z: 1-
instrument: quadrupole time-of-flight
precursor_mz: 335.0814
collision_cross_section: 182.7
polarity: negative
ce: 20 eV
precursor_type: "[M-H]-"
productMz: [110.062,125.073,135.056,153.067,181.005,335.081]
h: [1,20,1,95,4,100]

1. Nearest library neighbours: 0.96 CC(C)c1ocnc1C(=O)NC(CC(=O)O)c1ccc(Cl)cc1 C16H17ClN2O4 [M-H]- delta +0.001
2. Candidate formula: C16H17ClN2O4
3. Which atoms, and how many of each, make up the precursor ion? C16H16ClN2O4-
4. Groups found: carboxylic acid, amide, benzene ring, aryl chloride
5. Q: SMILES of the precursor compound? CC(C)c1ocnc1C(=O)NC(CC(=O)O)c1ccccc1Cl
